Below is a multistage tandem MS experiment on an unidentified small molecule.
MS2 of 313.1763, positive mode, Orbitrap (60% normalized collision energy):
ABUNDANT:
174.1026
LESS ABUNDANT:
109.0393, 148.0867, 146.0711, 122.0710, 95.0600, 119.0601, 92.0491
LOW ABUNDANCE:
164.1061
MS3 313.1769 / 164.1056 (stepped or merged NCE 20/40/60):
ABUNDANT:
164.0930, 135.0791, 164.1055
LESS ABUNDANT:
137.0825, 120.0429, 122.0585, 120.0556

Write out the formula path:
C16H21N6O+, minus C8H9N2O gives C8H12N4+
Adduct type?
[M+H]+
Composition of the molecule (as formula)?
C16H20N6O
In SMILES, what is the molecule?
CN(C(=O)c1ccnn1C)C1CN(c2cc3c(nn2)CCC3)C1
